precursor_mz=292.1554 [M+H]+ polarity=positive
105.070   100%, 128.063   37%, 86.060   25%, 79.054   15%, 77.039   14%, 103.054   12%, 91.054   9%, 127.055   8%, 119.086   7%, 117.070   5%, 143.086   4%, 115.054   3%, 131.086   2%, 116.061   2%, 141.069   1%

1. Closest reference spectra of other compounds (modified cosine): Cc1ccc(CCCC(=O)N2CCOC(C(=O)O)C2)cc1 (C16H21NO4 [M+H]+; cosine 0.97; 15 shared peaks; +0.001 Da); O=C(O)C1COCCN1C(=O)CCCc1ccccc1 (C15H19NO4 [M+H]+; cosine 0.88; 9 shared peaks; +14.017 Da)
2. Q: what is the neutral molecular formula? C16H21NO4
3. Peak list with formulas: 128.063 C10H8+, 127.055 C10H7+, 105.070 C8H9+, 103.054 C8H7+, 91.054 C7H7+, 86.060 C4H8NO+, 79.054 C6H7+, 77.039 C6H5+
4. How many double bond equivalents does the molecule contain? 7
5. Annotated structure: Cc1ccc(CCCC(=O)N2CCOCC2C(=O)O)cc1
6. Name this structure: 4-[4-(4-methylphenyl)butanoyl]morpholine-3-carboxylic acid
7. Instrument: Bruker timsTOF Pro 2
8. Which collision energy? 60 eV
